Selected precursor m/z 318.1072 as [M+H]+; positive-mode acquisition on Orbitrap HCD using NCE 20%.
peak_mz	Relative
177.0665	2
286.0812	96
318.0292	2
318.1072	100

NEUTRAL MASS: 317.0998
FORMULA: C16H16FN3OS
GROUPS: methoxy; benzene ring; pyridine; thiazole; aryl fluoride
SMILES: COC(C)(CNc1nc2cnccc2s1)c1ccccc1F
